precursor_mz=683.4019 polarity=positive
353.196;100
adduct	[2M+Na]+
formula	C18H26N4O2
fragments	353.196 C18H26N4NaO2+
instrument	Bruker timsTOF Pro 2
collision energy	20 eV
ccs	275.8
